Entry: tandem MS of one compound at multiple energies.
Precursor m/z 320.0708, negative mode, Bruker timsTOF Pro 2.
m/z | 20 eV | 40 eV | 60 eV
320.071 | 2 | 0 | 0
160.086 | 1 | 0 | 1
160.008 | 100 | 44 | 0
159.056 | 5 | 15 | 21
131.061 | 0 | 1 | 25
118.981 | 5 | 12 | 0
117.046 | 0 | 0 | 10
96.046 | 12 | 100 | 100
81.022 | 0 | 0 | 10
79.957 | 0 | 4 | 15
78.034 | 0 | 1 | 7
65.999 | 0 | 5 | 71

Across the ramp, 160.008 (C5H6NO3S-) is the base peak at the low end and 96.046 (C5H6NO-) at the high end.
Q: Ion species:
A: [M-H]-
Q: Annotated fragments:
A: 160.008 C5H6NO3S-; 159.056 C9H7N2O-; 131.061 C8H7N2-; 118.981 C3H3O3S-; 117.046 C7H5N2-; 96.046 C5H6NO-; 79.957 O3S-; 65.999 C3NO-
Q: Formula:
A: C14H15N3O4S
Q: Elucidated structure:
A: Cc1noc(C)c1S(=O)(=O)N1c2ccccc2NC(=O)C1C
